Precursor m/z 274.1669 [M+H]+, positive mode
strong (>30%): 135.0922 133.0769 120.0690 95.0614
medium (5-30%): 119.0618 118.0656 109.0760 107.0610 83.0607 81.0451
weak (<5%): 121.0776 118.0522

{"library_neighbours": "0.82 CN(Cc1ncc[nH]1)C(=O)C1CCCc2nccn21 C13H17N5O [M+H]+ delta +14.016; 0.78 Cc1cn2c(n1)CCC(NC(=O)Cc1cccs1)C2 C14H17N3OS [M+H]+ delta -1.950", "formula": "C14H19N5O", "fragments": "135.0922 C8H11N2+, 120.0690 C7H8N2+, 95.0614 C5H7N2+", "smiles": "Cc1cn2c(n1)CCC(NC(=O)Cc1cnn(C)c1)C2", "instrument": "Bruker timsTOF Pro 2", "collision_energy": "60 eV", "ccs": "165.6"}
